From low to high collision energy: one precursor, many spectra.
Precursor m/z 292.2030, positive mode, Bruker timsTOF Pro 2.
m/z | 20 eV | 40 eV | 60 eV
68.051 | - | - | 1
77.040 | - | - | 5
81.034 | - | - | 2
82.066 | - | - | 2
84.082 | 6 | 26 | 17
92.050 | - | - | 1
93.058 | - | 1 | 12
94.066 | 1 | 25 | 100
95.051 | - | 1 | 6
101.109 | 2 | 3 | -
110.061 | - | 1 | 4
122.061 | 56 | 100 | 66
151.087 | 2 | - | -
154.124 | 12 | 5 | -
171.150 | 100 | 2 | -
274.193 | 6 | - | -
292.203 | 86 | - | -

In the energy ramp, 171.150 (C9H19N2O+) starts as the base peak and 94.066 (C6H8N+) ends as it.
{"adduct": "[M+H]+", "fragments": "171.150 C9H19N2O+, 154.124 C9H16NO+, 122.061 C7H8NO+, 94.066 C6H8N+, 93.058 C6H7N+, 84.082 C5H10N+", "formula": "C16H25N3O2", "smiles": "Cc1ccc(O)c(CNC2CCN(C(=O)C(C)C)CC2)n1"}
